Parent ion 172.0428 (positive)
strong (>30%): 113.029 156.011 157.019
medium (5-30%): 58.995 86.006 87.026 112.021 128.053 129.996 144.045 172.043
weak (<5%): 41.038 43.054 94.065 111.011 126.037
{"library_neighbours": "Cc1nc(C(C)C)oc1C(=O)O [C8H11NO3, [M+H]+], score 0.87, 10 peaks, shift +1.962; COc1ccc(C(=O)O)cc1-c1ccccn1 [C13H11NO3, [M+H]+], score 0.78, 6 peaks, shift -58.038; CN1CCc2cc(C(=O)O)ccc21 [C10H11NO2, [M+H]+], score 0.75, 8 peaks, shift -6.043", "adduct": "[M+H]+", "candidate_formulas": "C7H9NO2S (+0.7 ppm), C5H3F2N5 (-0.7 ppm)", "formula": "C7H9NO2S", "rdbe": "4", "smiles": "CC(C)c1ncc(C(=O)O)s1", "instrument": "Orbitrap ID-X", "collision_energy": "45% (normalized)"}
